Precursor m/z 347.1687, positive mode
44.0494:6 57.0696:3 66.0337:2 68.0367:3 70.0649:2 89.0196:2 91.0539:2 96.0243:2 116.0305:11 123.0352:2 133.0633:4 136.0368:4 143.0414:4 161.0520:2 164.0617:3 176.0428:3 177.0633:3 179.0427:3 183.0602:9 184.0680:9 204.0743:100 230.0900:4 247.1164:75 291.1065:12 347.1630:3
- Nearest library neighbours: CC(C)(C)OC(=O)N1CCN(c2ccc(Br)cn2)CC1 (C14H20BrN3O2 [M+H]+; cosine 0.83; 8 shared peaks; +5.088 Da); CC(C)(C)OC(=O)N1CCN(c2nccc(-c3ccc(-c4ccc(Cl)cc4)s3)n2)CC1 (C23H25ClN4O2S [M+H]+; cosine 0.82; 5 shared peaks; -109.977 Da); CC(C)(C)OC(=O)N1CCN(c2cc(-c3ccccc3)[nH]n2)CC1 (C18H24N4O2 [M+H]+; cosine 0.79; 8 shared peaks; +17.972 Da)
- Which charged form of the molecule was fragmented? [M+H]+
- Candidate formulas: C15H21F3N4O2 (-0.7 ppm), C10H27N4O7P (-0.9 ppm), C11H27ClN4O6 (-1.4 ppm), C17H25ClF2N2O (-2.7 ppm), C19H29Cl2F (-4.7 ppm); 29 CHNOPSFCl formulas within 5 ppm
- What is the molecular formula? C15H21F3N4O2
- What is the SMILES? CC(C)(C)OC(=O)N1CCN(c2nc(C)cc(C(F)(F)F)n2)CC1
- MS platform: Orbitrap ID-X, MSn scans merged into one pseudo-MS2
- Which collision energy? NCE 20/30/40/60 merged
